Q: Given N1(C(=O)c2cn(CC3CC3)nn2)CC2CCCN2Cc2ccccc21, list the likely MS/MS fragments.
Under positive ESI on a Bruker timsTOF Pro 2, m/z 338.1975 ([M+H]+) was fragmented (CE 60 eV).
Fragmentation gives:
80.0500:34[C5H6N+] 91.0549:51[C7H7+] 96.0814:90[C6H10N+] 106.0654:32[C7H8N+] 117.0580:49[C8H7N+] 118.0658:100[C8H8N+] 128.0498:35[C9H6N+] 130.0654:83[C9H8N+] 132.0446:43[C8H6NO+] 144.0808:66[C10H10N+] 158.0603:32[C10H8NO+] 169.0757:29[C11H9N2+]
CCS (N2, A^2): 181.7
